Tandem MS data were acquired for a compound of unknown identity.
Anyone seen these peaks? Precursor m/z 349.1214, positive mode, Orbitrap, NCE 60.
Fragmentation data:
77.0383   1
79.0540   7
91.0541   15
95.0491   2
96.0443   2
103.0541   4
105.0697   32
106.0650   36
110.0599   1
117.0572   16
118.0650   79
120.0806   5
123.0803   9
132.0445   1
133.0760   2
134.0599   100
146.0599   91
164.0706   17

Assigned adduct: [M+H]+. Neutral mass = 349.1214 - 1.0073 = 348.1141 Da.
Mass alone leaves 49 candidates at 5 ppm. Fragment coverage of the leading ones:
C17H20N2O4S -0.7 ppm, 100%
C15H14F2N6O2 -1.5 ppm, 100%
C14H18F2N2O6 +2.4 ppm, 100%
Fragment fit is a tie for C17H20N2O4S and C15H14F2N6O2. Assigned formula C17H20N2O4S (-0.7 ppm, RDBE 9).
Fragments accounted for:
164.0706 C9H10NO2+, loss of C8H11NO2S
146.0599 C9H8NO+, loss of C8H13NO3S
134.0599 C8H8NO+, loss of C9H13NO3S
118.0650 C8H8N+, loss of C9H13NO4S
117.0572 C8H7N+, loss of C9H14NO4S
106.0650 C7H8N+, loss of C10H13NO4S
105.0697 C8H9+, loss of C9H12N2O4S
These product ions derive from Cc1ccc(C)c(S(=O)(=O)NCC(Cc2ccccn2)C(=O)O)c1, molecular formula C17H20N2O4S.
